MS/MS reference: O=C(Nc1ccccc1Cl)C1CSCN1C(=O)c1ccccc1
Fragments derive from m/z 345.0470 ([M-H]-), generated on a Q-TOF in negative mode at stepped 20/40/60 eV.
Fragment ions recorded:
strong (>30%): 84.9752 [C3HOS-] 211.9941 [C9H7ClNOS-] 345.0467 [C17H14ClN2O2S-]
medium (5-30%): 119.0501 [C8H7O-] 126.0114 [C6H5ClN-] 137.0071 146.0607 [C9H8NO-] 160.0404 [C9H6NO2-]
Ion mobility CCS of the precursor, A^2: 177.4
